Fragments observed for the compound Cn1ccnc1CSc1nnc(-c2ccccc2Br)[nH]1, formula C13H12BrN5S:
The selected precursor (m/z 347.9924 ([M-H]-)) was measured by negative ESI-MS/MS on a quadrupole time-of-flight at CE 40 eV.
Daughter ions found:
78.9185 (100, Br-), 224.9259 (41), 252.9310 (15, C8H4BrN3S-)
CCS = 170.9
